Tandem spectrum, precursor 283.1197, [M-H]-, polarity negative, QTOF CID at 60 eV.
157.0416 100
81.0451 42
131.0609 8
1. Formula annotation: C15H16N4O2
2. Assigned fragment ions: 157.0416 C9H5N2O-, 131.0609 C8H7N2-, 81.0451 C4H5N2-
3. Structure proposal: CC(=O)N1CCc2cc(NC(=O)c3cc(C)n[nH]3)ccc21
4. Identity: N-(1-acetyl-2,3-dihydro-1H-indol-5-yl)-3-methyl-1H-pyrazole-5-carboxamide
